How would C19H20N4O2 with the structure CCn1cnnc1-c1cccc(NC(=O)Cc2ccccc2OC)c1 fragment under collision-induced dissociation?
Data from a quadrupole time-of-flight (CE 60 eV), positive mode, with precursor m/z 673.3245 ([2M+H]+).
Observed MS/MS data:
m/z I(rel)
337.166 1000
161.082 185
189.114 159
121.065 97
215.091 39
216.093 24
Ion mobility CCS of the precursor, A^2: 253.7
